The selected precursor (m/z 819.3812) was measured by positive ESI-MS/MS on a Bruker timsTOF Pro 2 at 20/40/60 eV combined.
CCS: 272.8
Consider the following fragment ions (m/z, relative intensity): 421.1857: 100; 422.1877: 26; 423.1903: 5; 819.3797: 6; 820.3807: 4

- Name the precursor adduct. [2M+Na]+
- Neutral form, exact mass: 398.1954
- What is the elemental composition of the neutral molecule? C21H26N4O4
- Calculated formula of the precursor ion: C42H52N8NaO8+
- Degrees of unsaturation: 11
